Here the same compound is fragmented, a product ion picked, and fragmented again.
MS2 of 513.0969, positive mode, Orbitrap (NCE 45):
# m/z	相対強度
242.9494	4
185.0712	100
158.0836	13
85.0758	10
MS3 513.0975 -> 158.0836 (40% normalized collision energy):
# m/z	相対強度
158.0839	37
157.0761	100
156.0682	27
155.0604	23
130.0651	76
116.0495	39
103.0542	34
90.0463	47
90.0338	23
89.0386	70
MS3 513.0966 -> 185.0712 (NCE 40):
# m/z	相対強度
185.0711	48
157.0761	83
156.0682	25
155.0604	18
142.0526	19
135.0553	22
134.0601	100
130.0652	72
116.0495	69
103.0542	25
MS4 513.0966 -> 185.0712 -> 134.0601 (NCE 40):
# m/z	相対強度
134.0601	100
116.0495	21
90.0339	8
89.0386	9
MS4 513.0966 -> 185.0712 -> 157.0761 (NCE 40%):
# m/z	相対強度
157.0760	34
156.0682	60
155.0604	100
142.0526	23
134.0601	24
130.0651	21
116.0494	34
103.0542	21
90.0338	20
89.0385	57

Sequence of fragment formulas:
C22H21ClF3N4O3S+ -(C12H11ClF3N2O3S)-> C10H10N2+
C22H21ClF3N4O3S+ -(C11H12ClF3N2O2S)-> C11H9N2O+ -(C3HN)-> C8H8NO+
C22H21ClF3N4O3S+ -(C11H12ClF3N2O2S)-> C11H9N2O+ -(CO)-> C10H9N2+
What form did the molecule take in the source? [M+H]+. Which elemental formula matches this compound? C22H20ClF3N4O3S. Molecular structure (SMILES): Cc1ccnn1-c1ccc(C(=O)N2CCN(S(=O)(=O)c3ccc(Cl)c(C(F)(F)F)c3)CC2)cc1. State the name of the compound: Smurf1-IN-A01.
